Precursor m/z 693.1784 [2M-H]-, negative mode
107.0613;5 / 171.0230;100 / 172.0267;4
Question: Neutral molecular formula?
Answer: C16H17N3O4S
Question: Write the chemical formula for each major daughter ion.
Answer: 171.0230 C6H7N2O2S-; 107.0613 C6H7N2-
Question: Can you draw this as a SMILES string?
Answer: O=C(O)C1CCN(S(=O)(=O)c2cnc3n2CCC3)c2ccccc21
Question: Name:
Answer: 1-{5H,6H,7H-pyrrolo[1,2-a]imidazole-3-sulfonyl}-1,2,3,4-tetrahydroquinoline-4-carboxylic acid
Question: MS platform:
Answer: Bruker timsTOF Pro 2
Question: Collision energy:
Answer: 60 eV
Question: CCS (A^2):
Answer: 254.5
